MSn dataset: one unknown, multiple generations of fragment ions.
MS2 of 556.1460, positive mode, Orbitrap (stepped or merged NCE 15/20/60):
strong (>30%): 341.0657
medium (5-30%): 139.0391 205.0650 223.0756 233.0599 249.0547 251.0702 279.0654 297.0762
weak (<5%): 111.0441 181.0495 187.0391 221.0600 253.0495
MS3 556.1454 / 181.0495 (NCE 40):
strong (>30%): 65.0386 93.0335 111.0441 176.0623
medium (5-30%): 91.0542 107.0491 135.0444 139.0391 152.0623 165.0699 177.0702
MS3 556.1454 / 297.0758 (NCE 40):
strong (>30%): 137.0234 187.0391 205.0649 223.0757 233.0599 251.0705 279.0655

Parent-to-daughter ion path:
C27H26NO12+, minus C18H17NO8 gives C9H9O4+
C27H26NO12+, minus C10H13NO7 gives C17H13O5+
ADDUCT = [M+NH4]+
FORMULA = C27H22O12
CLASS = Phenylpropanoids and polyketides / 2-arylbenzofuran flavonoids
SMILES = O=C(O)C=Cc1ccc(O)c2c1C(C(=O)OC(Cc1ccc(O)c(O)c1)C(=O)O)C(c1ccc(O)c(O)c1)O2
